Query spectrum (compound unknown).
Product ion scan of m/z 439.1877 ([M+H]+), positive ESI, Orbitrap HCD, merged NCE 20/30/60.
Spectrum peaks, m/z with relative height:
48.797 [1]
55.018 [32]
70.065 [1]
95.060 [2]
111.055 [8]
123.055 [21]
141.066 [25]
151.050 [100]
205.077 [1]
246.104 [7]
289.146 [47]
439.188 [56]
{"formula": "C22H23FN6O3", "smiles": "COc1ccc(-c2ncnc(N3CCN(C(=O)Cn4cnc(C)cc4=O)CC3)c2F)cc1"}
